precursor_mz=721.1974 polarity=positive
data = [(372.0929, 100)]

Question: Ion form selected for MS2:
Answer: [2M+Na]+
Question: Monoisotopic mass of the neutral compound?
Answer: 349.1038
Question: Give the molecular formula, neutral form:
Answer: C17H14F3N3O2
Question: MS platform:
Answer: Bruker timsTOF Pro 2
Question: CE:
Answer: 20/40/60 eV combined
Question: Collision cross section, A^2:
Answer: 246.7
